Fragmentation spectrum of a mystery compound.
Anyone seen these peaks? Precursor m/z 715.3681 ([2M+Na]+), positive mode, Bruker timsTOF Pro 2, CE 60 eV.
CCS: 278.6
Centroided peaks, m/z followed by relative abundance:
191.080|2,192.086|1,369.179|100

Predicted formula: C19H26N2O4. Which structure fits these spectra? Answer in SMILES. O=C(COc1ccccc1)NCC(=O)N1CCC(C2CCOCC2)C1.
